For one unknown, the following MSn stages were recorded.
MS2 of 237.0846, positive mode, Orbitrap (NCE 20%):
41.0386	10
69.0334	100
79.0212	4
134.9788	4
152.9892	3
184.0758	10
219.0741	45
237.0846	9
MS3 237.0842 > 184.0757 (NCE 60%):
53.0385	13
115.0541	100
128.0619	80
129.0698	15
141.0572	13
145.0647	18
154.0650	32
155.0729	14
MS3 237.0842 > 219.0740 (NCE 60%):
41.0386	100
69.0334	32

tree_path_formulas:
C9H12F3N2O2+ -(F2HN)-> C9H11FNO2+
C9H12F3N2O2+ -(H2O)-> C9H10F3N2O+
adduct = [M+H]+
formula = C9H11F3N2O2
smiles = Cc1cc(C(F)(F)F)nn1CC(C)C(=O)O
